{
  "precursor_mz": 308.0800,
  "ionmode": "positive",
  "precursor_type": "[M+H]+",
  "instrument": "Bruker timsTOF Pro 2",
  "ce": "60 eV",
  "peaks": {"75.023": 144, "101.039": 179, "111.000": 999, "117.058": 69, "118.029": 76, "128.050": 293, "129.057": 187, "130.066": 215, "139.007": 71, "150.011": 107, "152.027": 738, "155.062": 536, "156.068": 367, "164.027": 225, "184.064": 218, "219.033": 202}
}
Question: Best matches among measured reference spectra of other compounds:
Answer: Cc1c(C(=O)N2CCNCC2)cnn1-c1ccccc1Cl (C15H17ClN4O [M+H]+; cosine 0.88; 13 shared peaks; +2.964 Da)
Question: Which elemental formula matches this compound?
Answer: C14H14ClN3O3
Question: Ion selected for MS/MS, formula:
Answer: C14H15ClN3O3+
Question: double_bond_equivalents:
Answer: 9
Question: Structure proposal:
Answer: COC(=O)CNC(=O)c1cnn(-c2ccccc2Cl)c1C
